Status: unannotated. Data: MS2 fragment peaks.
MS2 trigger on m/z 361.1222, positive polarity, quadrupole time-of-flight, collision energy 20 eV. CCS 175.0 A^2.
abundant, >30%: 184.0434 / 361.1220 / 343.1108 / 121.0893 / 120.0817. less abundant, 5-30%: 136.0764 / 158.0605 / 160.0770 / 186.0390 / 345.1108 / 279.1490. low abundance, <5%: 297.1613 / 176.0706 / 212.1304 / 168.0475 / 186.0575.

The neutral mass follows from [M+H]+ as 361.1222 - 1.0073 = 360.1149 Da.
Elemental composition C18H20N2O4S (+1.5 ppm, RDBE 10), picked from 108 formulas within 10 ppm.
Reading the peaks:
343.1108 C18H19N2O3S+, loss of water (H2O)
184.0434 C8H10NO2S+, loss of C10H11NO2
136.0764 C8H10NO+, loss of C10H11NO3S
121.0893 C8H11N+, loss of C10H10NO4S
120.0817 C8H10N+, loss of C10H11NO4S
Bond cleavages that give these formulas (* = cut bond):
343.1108 *C(=O)C1CC1c1ccc(NS(=O)(=O)c2ccc(N(C)C)cc2)cc1
184.0434 *S(=O)(=O)c1ccc(N(C)C)cc1
121.0893 *c1ccc(N(C)C)cc1
120.0817 *c1ccc(N(C)C)cc1
Confirmed: CN(C)c1ccc(S(=O)(=O)Nc2ccc(C3CC3C(=O)O)cc2)cc1 (C18H20N2O4S).
